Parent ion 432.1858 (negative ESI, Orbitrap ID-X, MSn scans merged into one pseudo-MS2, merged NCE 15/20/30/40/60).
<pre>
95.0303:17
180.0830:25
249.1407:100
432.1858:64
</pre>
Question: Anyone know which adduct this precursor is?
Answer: [M+Cl]-
Question: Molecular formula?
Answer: C23H28FN3O2
Question: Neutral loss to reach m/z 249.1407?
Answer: C9H10ClNO
Question: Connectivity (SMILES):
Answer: CC1(C(=O)NCc2ccc(F)cc2)CCCN(C(=O)NCCc2ccccc2)C1
Question: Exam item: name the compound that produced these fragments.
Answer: N3-[(4-FLUOROPHENYL)METHYL]-3-METHYL-N1-(2-PHENYLETHYL)PIPERIDINE-1,3-DICARBOXAMIDE
